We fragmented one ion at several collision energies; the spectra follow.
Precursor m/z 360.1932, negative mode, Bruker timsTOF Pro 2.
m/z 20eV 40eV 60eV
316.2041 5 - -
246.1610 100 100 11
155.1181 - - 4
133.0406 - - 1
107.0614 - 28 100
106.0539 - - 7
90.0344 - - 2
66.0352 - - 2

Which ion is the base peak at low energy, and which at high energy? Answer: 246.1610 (C14H20N3O-) and 107.0614 (C6H7N2-), respectively.
Adduct	[M-H]-
Fragments	246.1610 C14H20N3O-, 107.0614 C6H7N2-
Formula	C19H27N3O4
Name	2-({3-[2-(azepan-1-yl)acetamido]phenyl}carbamoyl)-2,2-dimethylacetic acid
Smiles	C1CCCN(CC(=O)Nc2cccc(NC(=O)C(C)(C)C(=O)O)c2)CC1
